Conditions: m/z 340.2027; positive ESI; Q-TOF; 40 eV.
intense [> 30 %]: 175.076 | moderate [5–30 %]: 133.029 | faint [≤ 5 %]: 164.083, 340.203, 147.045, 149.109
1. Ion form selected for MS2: [M+H]+
2. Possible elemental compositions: C20H25N3O2 (+2.2 ppm), C13H22FN9O (+6.7 ppm), C17H29N3O2S (-7.7 ppm), C13H30FN5S2 (+8.1 ppm), C14H30ClN3O4 (+8.7 ppm); 29 CHNOPSFCl formulas within 10 ppm
3. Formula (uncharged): C20H25N3O2
4. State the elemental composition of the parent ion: C20H26N3O2+
5. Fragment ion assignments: 175.076 C11H11O2+, 133.029 C8H5O2+
6. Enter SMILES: Cc1n[nH]cc1C1CCN(C(=O)c2cccc3c2OCC3(C)C)CC1
